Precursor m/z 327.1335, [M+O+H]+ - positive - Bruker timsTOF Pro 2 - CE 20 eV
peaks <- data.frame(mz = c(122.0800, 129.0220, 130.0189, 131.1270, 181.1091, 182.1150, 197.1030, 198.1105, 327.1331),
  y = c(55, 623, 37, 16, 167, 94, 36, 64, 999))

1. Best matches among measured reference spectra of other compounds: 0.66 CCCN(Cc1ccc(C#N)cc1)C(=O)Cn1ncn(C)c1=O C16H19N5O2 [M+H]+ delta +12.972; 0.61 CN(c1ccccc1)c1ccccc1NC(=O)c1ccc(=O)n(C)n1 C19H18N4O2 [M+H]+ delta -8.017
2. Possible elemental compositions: C15H22ClF3O (+0.6 ppm), C13H19ClN6O (+1.4 ppm), C9H20FN6O3P (-1.8 ppm), C13H21F3N2OS (-4.4 ppm), C14H14N8O (+7.3 ppm); 38 CHNOPSFCl formulas within 10 ppm
3. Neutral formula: C13H19ClN6O
4. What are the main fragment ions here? 181.1091 C8H13N4O+, 129.0220 C5H6ClN2+
5. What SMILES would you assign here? n1nn(C)cc1C1CN(Cc2c(Cl)cnn2C)CC1OC
